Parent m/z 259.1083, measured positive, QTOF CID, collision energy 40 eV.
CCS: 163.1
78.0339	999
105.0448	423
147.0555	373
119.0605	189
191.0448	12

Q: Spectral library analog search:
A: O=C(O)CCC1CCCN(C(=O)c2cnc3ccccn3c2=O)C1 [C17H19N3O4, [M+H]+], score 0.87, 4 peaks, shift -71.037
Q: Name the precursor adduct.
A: [M+H]+
Q: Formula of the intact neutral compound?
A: C14H14N2O3
Q: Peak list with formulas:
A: 147.0555 C8H7N2O+, 119.0605 C7H7N2+
Q: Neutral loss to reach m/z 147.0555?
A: C6H8O2
Q: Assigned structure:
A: O=C(OCC1CCC1)c1cnc2ccccn2c1=O
Q: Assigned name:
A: cyclobutylmethyl 4-oxo-4H-pyrido[1,2-a]pyrimidine-3-carboxylate
